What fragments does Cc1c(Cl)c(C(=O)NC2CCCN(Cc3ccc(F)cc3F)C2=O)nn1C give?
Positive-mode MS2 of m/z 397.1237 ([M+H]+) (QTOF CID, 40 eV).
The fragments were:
+++, above 30% of base peak: m/z 127.036 [C7H5F2+],157.017
++, 5-30%: m/z 196.094 [C11H12F2N+]
+, below 5%: m/z 224.089 [C12H12F2NO+],156.033,110.061
Ion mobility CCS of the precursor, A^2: 192.3
